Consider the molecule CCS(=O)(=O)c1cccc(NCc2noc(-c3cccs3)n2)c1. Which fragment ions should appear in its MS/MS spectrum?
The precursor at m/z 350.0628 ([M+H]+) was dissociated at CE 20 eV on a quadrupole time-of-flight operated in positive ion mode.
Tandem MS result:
110.9906:14
130.0535:3
146.0718:4
170.0277:2
198.0598:100
223.0544:4
257.0625:26
